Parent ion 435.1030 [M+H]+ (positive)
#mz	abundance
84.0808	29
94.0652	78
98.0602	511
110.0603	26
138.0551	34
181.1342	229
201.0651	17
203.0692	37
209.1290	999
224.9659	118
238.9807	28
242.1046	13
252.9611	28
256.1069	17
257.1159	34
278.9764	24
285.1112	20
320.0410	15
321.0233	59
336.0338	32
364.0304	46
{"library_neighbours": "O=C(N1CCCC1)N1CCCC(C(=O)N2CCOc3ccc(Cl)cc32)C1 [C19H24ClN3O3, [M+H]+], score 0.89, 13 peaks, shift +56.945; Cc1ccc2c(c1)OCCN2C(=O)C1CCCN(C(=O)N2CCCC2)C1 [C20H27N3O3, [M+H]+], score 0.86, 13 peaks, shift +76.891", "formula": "C19H23BrN4O3", "smiles": "c1cc2c(cc1Br)NC(=O)CN2C(=O)C1CCCN(C(=O)N2CCCC2)C1", "instrument": "Bruker timsTOF Pro 2", "collision_energy": "40 eV", "ccs": "197.0"}
